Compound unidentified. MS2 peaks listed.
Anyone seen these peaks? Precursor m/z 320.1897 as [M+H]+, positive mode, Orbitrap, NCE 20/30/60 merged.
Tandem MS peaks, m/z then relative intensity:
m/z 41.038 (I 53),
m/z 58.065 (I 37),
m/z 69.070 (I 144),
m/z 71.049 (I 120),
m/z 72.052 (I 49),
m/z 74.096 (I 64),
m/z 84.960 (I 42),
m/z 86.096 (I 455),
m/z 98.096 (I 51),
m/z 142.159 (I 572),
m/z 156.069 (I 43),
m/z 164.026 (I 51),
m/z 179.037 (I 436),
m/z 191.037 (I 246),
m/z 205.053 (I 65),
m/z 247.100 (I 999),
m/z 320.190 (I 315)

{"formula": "C18H26ClN3", "smiles": "CCN(CC)CCCC(C)Nc1ccnc2cc(Cl)ccc12", "name": "Chloroquine"}
